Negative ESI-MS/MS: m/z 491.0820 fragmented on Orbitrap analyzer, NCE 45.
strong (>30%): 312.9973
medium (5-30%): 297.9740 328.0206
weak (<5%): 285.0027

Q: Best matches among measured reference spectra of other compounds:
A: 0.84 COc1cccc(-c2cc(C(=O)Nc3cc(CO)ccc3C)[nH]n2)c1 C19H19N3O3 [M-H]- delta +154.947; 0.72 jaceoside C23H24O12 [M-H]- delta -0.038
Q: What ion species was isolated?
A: [M-H]-
Q: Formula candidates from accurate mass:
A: C16H27ClFN2O8PS (-1.1 ppm), C22H20O13 (-2.3 ppm), C23H25Cl2F3O2S (-2.4 ppm), C15H24F3N4O5PS2 (+3.0 ppm), C18H15F3N10S2 (+3.7 ppm); 274 CHNOPSFCl formulas within 5 ppm
Q: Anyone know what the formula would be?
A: C22H20O13
Q: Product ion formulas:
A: 328.0206 C16H8O8-, 312.9973 C15H5O8-, 285.0027 C14H5O7-
Q: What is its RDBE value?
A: 13
Q: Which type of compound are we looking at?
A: Tannins / Hydrolyzable tannins
Q: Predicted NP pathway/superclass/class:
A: Shikimates and Phenylpropanoids; Coumarins; Simple coumarins
Q: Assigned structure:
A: c1c(OC2OC(CO)C(O)C(O)C2O)c(OC)c2oc(=O)c3cc(O)c(OC)c4oc(=O)c1c2c43
Q: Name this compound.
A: 3,3'-Di-O-Methylellagic Acid 4'-Glucoside
Q: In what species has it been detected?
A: Tamarix senegalensis, Tamarix nilotica, Tamarix aphylla
